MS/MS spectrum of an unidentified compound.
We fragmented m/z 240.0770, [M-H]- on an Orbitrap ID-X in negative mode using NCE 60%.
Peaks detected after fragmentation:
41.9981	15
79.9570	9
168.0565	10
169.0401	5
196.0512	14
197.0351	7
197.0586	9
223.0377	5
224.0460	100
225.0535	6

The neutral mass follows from [M-H]- as 240.0770 + 1.0073 = 241.0843 Da.
6 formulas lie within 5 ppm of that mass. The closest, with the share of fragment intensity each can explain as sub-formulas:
C8H12ClN7 0.0 ppm, 19%
C8H11F4N3O +1.9 ppm, 27%
C13H11N3O2 -3.5 ppm, 95%
C5H13ClFN7O -4.7 ppm, 89%
Result: C13H11N3O2 explains the most MS/MS signal at -3.5 ppm, RDBE 10.
Assigned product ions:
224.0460 C12H6N3O2-, loss of CH4
197.0586 C11H7N3O-, loss of C2H3O
196.0512 C11H6N3O-, loss of C2H4O
168.0565 C10H6N3-, loss of C3H4O2
41.9981 CNO-, loss of C12H10N2O; cyanate
We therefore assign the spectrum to c1ncc(C=C2C(=O)Nc3ccc(OC)cc32)[nH]1, a compound of formula C13H11N3O2.
